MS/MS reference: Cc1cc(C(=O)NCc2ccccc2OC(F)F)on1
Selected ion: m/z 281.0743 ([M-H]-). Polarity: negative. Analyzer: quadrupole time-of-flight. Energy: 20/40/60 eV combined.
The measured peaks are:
strong (>30%): 125.036 231.078
medium (5-30%): 93.035 132.045 146.061 198.037 241.061
weak (<5%): 120.045 146.066 148.040 172.039 196.058 241.070
CCS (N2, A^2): 160.8
